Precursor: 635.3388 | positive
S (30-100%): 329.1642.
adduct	[2M+Na]+
formula	C17H23FN2O2
rdbe	7
instrument	Bruker timsTOF Pro 2
collision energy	20 eV
ccs	243.6
